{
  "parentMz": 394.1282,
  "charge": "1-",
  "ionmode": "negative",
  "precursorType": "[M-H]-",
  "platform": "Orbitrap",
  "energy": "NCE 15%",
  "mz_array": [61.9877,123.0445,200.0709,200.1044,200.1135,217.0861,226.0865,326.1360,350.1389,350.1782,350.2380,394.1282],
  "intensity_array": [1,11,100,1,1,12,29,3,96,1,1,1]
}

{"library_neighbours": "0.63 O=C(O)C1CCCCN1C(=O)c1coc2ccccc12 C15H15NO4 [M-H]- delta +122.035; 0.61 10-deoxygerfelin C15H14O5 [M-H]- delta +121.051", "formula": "C22H21NO6", "neutral_losses": "CO2 (carbon dioxide) to 350.1389", "smiles": "O(C)c1ccc2c(C)c(CCC(=O)NC(C(=O)O)c3ccccc3)c(=O)oc2c1", "name": "2-[3-(7-METHOXY-4-METHYL-2-OXO-2H-CHROMEN-3-YL)PROPANAMIDO]-2-PHENYLACETIC ACID"}
